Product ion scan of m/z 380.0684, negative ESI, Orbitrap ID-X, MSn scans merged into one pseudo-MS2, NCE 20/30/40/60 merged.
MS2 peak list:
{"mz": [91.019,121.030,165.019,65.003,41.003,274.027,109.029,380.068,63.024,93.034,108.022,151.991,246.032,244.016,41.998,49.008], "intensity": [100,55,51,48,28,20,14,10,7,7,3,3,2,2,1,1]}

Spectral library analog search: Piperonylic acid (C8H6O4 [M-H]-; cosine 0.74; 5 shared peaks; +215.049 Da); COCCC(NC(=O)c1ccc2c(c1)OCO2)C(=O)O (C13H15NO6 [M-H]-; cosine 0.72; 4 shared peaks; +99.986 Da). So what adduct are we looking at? [M-H]-. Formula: C21H16ClNO4. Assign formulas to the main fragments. 274.027 C14H9ClNO3-, 121.030 C7H5O2-, 109.029 C6H5O2-, 93.034 C6H5O-, 91.019 C6H3O-, 63.024 C5H3-. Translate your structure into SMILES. O=C(Nc1ccc(Cl)cc1C(O)c1ccccc1)c1ccc2c(c1)OCO2. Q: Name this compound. N-{4-chloro-2-[hydroxy(phenyl)methyl]phenyl}-1,3-benzodioxole-5-carboxamide.
